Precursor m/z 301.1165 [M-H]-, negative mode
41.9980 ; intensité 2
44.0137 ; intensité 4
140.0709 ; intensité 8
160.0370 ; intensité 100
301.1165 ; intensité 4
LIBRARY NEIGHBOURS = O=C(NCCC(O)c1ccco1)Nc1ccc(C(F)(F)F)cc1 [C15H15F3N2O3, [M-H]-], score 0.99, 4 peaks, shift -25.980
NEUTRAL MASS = 302.1242
FORMULA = C14H17F3N2O2
PRECURSOR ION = C14H16F3N2O2-
FRAGMENTS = 160.0370 C7H5F3N-, 140.0709 C7H10NO2-, 44.0137 CH2NO-
GROUPS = alcohol; urea; benzene ring; trifluoromethyl
SMILES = OC(CCNC(=O)Nc1cccc(C(F)(F)F)c1)C1CC1
INSTRUMENT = Orbitrap ID-X
COLLISION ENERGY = NCE 15
